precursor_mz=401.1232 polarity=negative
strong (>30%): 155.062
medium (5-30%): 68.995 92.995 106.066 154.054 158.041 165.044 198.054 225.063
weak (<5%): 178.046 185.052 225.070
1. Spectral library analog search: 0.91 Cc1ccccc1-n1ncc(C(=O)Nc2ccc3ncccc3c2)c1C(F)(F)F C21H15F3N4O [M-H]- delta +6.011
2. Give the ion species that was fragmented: [M-H]-
3. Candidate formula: C20H17F3N4O2
4. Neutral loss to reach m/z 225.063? C9H8N2O2
5. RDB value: 13
6. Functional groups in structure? amide; benzene ring; pyrazole; trifluoromethyl
7. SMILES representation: Cc1ccccc1-n1ncc(C(=O)Nc2ccc(CC(N)=O)cc2)c1C(F)(F)F
8. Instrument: Bruker timsTOF Pro 2
9. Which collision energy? 60 eV
10. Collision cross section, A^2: 199.4
